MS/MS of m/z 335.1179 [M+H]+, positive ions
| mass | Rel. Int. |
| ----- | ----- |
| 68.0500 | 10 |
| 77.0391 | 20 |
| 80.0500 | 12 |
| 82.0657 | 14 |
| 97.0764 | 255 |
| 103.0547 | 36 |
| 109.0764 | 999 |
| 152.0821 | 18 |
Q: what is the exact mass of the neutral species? 334.1100
Best-fit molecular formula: C15H18N4O3S
What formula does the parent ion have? C15H19N4O3S+
State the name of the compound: 3-[(1,5-dimethyl-1H-pyrazol-4-yl)methyl]-1-(1,1-dioxo-2,3-dihydro-1lambda6-benzothiophen-3-yl)urea
Report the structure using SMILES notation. Cc1c(CNC(=O)NC2CS(=O)(=O)c3ccccc32)cnn1C
Instrument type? Bruker timsTOF Pro 2
Energy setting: 60 eV
Collision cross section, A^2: 174.3
